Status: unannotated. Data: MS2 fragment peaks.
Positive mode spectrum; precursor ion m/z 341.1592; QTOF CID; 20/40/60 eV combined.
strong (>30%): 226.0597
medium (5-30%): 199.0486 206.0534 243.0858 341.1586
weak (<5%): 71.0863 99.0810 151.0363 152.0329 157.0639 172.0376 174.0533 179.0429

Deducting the [M+H]+ adduct from the precursor gives 341.1592 - 1.0073 = 340.1519 Da.
Candidates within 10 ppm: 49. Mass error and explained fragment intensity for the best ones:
C16H19F3N4O +2.4 ppm, 100%
C14H16N10O +3.1 ppm, 100%
C14H24N6S2 +4.5 ppm, 100%
Coverage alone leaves C16H19F3N4O and C14H16N10O tied. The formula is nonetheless C16H19F3N4O (+2.4 ppm, RDBE 8).
Fragment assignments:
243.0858 C10H10F3N4+, loss of C6H10O
226.0597 C10H7F3N3+, loss of C6H13NO
174.0533 C8H7F3N+, loss of C8H13N3O
Candidate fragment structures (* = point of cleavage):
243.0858 *NC(c1cccc(C(F)(F)F)c1)c1nnc[nH]1
226.0597 *C(c1cccc(C(F)(F)F)c1)c1nnc[nH]1
174.0533 *NC(*)c1cccc(C(F)(F)F)c1
Taken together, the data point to 2,3-dimethyl-N-[(4H-1,2,4-triazol-3-yl)[3-(trifluoromethyl)phenyl]methyl]butanamide (C16H19F3N4O; CC(C)C(C)C(=O)NC(c1cccc(C(F)(F)F)c1)c1nnc[nH]1).
